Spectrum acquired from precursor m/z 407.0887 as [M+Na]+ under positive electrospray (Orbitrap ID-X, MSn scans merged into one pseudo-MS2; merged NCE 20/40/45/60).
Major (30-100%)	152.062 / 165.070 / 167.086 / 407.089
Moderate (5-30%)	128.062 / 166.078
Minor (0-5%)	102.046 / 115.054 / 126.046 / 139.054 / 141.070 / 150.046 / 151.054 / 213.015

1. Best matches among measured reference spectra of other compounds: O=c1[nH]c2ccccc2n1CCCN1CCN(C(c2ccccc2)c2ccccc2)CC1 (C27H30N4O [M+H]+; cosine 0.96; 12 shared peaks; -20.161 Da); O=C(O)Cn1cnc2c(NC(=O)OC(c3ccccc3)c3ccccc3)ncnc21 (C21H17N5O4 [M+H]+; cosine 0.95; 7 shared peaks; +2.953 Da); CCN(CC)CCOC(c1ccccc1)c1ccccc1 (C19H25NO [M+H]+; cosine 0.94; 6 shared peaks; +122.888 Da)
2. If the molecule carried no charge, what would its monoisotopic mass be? 384.0998
3. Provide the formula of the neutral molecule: C24H16O5
4. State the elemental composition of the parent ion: C24H16NaO5+
5. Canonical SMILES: O=C(OC(C(=O)c1ccccc1)c1ccccc1)c1cc2ccccc2oc1=O
